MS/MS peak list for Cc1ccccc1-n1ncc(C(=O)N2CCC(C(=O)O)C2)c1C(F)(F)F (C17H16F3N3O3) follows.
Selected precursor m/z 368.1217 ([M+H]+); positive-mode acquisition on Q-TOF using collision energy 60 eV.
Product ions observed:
m/e:
91.055 128.050 155.061 158.041 167.061 178.047 183.056 185.052 187.066 205.058 233.053 253.059
intensity:
42 23 61 50 25 43 40 43 22 73 100 47
CCS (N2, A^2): 178.6
